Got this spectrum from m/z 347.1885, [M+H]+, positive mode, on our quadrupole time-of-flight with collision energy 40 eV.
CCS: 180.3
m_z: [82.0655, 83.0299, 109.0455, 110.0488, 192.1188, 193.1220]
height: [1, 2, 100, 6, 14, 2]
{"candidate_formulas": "C18H23FN4O2 (+2.1 ppm), C18H31FOS2 (+3.4 ppm), C13H23F5N4O (+5.8 ppm), C11H20F2N10O (+6.5 ppm), C15H24F6N2 (-9.1 ppm); 46 CHNOPSFCl formulas within 10 ppm", "formula": "C18H23FN4O2", "smiles": "Cc1cc(CNC(=O)NC2CCN(Cc3ccc(F)cc3)CC2)on1", "name": "1-{1-[(4-fluorophenyl)methyl]piperidin-4-yl}-3-[(3-methyl-1,2-oxazol-5-yl)methyl]urea"}
